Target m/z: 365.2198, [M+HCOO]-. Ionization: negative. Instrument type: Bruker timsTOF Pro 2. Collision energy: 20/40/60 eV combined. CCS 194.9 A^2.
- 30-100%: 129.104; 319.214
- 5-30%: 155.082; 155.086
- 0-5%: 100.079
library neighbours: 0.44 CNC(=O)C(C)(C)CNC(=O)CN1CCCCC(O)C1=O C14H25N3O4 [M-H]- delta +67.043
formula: C17H28N4O2
smiles: CC(C)C(=O)NCCNC(=O)NC(CN(C)C)c1ccccc1
name: N-[2-({[2-(dimethylamino)-1-phenylethyl]carbamoyl}amino)ethyl]-2-methylpropanamide
